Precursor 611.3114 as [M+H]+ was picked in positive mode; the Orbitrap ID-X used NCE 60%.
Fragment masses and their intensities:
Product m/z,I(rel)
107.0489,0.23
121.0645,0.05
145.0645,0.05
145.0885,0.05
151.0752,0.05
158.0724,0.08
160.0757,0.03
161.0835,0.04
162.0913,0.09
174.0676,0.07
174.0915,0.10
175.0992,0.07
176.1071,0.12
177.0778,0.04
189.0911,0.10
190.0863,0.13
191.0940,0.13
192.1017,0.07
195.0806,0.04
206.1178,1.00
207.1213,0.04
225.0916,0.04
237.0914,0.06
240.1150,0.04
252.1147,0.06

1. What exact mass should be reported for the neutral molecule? 610.3043
2. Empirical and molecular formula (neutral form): C37H42N2O6
3. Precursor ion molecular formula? C37H43N2O6+
4. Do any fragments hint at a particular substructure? 107.0489 = hydroxybenzyl
5. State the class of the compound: Benzylisoquinolines
6. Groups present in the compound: phenol; methoxy; tertiary amine; benzene ring
7. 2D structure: COc1cc2c(cc1OC)C(Cc1ccc(O)c(Oc3cc4c(cc3OC)CCN(C)C4Cc3ccc(O)cc3)c1)N(C)CC2
8. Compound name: Liensinine
